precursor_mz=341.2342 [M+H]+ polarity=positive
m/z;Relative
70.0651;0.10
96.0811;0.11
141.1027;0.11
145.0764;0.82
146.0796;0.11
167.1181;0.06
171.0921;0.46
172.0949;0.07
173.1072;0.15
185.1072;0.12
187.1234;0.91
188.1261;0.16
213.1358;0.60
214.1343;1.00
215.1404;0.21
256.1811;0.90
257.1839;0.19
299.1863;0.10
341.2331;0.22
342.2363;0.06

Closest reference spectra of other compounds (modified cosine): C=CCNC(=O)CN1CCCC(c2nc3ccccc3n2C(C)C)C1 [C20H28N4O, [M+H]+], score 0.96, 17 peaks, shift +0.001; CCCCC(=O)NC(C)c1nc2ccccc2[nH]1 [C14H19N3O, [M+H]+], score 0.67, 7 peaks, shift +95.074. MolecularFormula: C20H28N4O. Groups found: amide, tertiary amine, benzene ring, piperidine, imidazole. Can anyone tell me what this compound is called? N-cyclopropyl-2-{3-[1-(propan-2-yl)-1H-1,3-benzodiazol-2-yl]piperidin-1-yl}acetamide. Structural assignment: CC(C)n1c(C2CCCN(CC(=O)NC3CC3)C2)nc2ccccc21. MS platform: Bruker timsTOF Pro 2. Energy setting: 40 eV. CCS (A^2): 185.1.
